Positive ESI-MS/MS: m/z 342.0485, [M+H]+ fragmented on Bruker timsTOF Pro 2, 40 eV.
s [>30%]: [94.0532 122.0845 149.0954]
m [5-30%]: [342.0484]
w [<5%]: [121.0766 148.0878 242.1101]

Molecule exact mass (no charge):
341.0401
Which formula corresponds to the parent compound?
C14H13ClFN3O2S
Sum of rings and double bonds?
9
Functional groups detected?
sulfonamide, benzene ring, aryl fluoride, aryl chloride
Best-matching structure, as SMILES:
C1CCc2ncc(NS(=O)(=O)c3cc(F)ccc3Cl)nc2C1
Name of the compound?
2-chloro-5-fluoro-N-(5,6,7,8-tetrahydroquinoxalin-2-yl)benzene-1-sulfonamide
